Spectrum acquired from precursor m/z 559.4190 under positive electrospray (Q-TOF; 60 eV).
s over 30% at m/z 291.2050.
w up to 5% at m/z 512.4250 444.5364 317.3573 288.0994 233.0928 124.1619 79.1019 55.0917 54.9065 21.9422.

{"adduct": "[2M+Na]+", "formula": "C15H28N2O2"}
